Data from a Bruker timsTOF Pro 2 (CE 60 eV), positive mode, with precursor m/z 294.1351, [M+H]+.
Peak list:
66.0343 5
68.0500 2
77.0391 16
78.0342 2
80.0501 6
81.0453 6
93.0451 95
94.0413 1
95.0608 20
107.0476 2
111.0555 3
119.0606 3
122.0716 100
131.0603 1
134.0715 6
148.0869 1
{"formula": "C16H15N5O", "smiles": "Cc1cnc(N2CC(c3nc(-c4ccccc4)no3)C2)nc1"}
